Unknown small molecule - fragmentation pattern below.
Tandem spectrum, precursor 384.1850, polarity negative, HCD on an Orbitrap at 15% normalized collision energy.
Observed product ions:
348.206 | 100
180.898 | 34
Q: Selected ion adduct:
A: [M+Cl]-
Q: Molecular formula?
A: C22H27N3O
Q: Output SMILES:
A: CC(C)CC(NC(=O)CCCc1ccccc1)c1nc2ccccc2[nH]1
